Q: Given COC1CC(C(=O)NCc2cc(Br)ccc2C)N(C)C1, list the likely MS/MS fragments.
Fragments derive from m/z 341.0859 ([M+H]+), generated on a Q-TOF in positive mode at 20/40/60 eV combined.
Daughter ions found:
	productMz:80.050 | intensity:3 | annotation:C5H6N+
	productMz:82.066 | intensity:74 | annotation:C5H8N+
	productMz:114.092 | intensity:100 | annotation:C6H12NO+
	productMz:182.981 | intensity:5 | annotation:C8H8Br+
	productMz:341.086 | intensity:53 | annotation:C15H22BrN2O2+
CCS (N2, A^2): 172.7
